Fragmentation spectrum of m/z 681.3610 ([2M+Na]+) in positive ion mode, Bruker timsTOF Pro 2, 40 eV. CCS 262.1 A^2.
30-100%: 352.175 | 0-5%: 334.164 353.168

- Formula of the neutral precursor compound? C17H23N5O2
